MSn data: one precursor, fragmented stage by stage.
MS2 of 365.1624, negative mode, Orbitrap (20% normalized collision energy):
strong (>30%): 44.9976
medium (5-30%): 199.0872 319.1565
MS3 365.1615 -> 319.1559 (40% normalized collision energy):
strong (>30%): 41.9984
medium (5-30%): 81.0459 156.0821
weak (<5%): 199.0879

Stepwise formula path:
C20H21N4O3- -(CH2O2)-> C19H19N4O-
1. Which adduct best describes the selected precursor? [M+HCOO]-
2. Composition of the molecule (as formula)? C19H20N4O
3. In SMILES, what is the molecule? O=C(NCc1cccc2ccccc12)NC1CCn2nccc2C1
